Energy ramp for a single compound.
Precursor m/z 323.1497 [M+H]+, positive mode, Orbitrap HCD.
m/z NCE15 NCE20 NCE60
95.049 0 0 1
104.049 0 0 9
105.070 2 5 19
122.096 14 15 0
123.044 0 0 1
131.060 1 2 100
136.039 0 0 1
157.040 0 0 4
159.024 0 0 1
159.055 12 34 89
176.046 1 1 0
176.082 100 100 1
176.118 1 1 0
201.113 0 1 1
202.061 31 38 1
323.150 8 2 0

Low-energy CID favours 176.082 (C9H10N3O+), whereas high-energy CID favours 131.060 (C8H7N2+).
1. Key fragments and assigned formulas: 202.061 C10H8N3O2+, 176.082 C9H10N3O+, 159.055 C9H7N2O+, 131.060 C8H7N2+, 122.096 C8H12N+, 105.070 C8H9+
2. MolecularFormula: C18H18N4O2
3. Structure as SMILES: c1cccc(CCNC(=O)NCc2nccnc2-c2ccoc2)c1
